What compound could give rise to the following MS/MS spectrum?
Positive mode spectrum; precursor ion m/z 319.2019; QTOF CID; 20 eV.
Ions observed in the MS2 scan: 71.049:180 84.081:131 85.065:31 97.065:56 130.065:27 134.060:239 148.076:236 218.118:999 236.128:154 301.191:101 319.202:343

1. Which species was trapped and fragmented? [M+H]+
2. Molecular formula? C18H26N2O3
3. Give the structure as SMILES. O=C(c1ccccc1NCCC1CCCO1)N1CCCC1CO
